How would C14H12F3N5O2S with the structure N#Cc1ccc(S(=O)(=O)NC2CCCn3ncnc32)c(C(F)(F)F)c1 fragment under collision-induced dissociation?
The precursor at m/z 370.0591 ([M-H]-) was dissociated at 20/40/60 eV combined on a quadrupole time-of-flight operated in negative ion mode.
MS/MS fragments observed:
# LARGE
170.0224 [C8H3F3N-], 185.0334, 306.0973, 370.0591 [C14H11F3N5O2S-]
# MEDIUM
68.0264 [C2H2N3-], 130.0100 [C8HFN-], 135.0677 [C6H7N4-], 150.0161 [C8H2F2N-], 183.0177
# SMALL
184.0249, 186.0173, 237.0640
